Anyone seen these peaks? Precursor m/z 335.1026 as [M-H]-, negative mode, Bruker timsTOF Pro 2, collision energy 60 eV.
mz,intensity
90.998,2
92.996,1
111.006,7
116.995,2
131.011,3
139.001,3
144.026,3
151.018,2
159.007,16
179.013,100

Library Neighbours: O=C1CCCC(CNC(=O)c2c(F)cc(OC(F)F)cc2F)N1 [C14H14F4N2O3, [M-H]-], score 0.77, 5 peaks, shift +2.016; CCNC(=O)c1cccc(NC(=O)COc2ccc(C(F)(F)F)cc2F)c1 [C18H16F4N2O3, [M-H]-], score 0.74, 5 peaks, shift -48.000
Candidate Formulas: C14H16F4N2O3 (+0.5 ppm), C9H14F2N8O4 (-2.2 ppm), C13H22Cl2N4O2 (-6.3 ppm), C10H21FO11 (+9.2 ppm); 81 CHNOPSFCl formulas within 10 ppm
Formula: C14H16F4N2O3
Rdbe: 6
Smiles: CC(NC(=O)COc1ccc(F)c(C(F)(F)F)c1)C(=O)N(C)C
